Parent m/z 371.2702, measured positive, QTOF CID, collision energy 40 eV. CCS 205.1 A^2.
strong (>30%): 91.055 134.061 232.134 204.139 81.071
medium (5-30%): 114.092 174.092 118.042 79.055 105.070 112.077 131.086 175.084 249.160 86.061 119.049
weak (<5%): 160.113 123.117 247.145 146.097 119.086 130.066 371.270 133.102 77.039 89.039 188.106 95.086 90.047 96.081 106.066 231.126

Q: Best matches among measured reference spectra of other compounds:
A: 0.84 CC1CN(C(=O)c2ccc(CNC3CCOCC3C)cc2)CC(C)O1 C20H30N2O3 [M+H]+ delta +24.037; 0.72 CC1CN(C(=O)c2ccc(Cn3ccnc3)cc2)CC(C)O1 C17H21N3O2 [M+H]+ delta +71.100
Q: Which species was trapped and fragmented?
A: [M+H]+
Q: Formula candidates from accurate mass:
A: C21H39O3P (-2.0 ppm), C23H34N2O2 (+2.4 ppm), C13H35FN8OS (-2.5 ppm), C22H39ClO2 (-2.5 ppm), C28H34 (-8.4 ppm); 22 CHNOPSFCl formulas within 10 ppm
Q: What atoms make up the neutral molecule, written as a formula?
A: C23H34N2O2
Q: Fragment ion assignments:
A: 232.134 C14H18NO2+; 204.139 C13H18NO+; 174.092 C11H12NO+; 134.061 C8H8NO+; 118.042 C8H6O+; 114.092 C6H12NO+; 91.055 C7H7+; 81.071 C6H9+
Q: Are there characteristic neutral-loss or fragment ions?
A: 91.055 = benzyl/tropylium
Q: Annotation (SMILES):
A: CC1CN(C(=O)c2ccc(CNC3CCCCC3C3CC3)cc2)CC(C)O1
